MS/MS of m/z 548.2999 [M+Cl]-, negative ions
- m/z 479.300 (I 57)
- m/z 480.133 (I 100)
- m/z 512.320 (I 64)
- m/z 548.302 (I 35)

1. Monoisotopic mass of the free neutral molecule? 513.3279
2. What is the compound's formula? C29H41F2N5O
3. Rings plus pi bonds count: 11
4. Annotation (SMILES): Cc1nnc(C(C)C)n1C1CC2CCC(C1)N2CCC(NC(=O)C1CCC(F)(F)CC1)c1ccccc1
5. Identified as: Maraviroc
6. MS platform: Orbitrap ID-X
7. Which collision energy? NCE 30%
